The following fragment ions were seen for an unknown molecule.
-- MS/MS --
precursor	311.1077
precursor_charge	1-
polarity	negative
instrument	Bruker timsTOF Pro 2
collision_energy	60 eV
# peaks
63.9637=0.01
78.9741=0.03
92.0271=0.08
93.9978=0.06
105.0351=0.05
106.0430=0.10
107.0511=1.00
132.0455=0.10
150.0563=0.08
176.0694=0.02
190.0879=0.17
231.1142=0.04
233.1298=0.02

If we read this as [M-H]-, the neutral should be 311.1077 + 1.0073 = 312.1150 Da.
10 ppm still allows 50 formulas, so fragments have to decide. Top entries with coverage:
C13H18FN4O2P -0.5 ppm, 99%
C14H18ClFN4O -1.1 ppm, 96%
C12H14F2N6O2 +1.1 ppm, 96%
C14H20N2O4S +1.9 ppm, 99%
C7H15ClF2N10 +3.9 ppm, 95%
Explained-intensity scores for C14H20N2O4S and C13H18FN4O2P are indistinguishable; the molecular formula is C14H20N2O4S (+1.9 ppm, RDBE 6).
Key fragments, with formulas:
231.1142 C13H15N2O2-, loss of CH4O2S
190.0879 C11H12NO2-, loss of C3H7NO2S
150.0563 C8H8NO2-, loss of C6H11NO2S
132.0455 C8H6NO-, loss of C6H13NO3S
107.0511 C7H7O-, loss of C7H12N2O3S
106.0430 C7H6O-, loss of C7H13N2O3S
105.0351 C7H5O-, loss of C7H14N2O3S
93.9978 CH4NO2S-, loss of C13H15NO2
92.0271 C6H4O-, loss of C8H15N2O3S
The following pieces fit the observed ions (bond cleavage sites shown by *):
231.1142 *N1CCC(CNC(=O)c2ccc(C)cc2O)C1
150.0563 *NC(=O)c1ccc(C)cc1O
132.0455 *NC(=O)c1ccc(C)cc1*
107.0511 *c1ccc(C)cc1O
The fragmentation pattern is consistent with Cc1ccc(C(=O)NCC2CCN(S(C)(=O)=O)C2)c(O)c1, formula C14H20N2O4S.
